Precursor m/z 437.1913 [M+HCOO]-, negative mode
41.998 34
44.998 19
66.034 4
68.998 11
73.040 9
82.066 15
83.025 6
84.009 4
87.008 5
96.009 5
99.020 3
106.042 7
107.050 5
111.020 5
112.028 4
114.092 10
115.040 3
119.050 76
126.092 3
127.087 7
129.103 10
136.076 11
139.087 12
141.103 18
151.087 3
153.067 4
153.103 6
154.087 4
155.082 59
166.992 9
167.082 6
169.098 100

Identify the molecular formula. C20H28N2O6
Identify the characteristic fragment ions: 41.998 = cyanate
What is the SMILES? CCOC(=O)C1OC1C(=O)NC(CC(C)C)C(=O)NCCc1ccc(O)cc1
What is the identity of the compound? JPM-OEt
Instrument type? Orbitrap ID-X
CE: NCE 60%
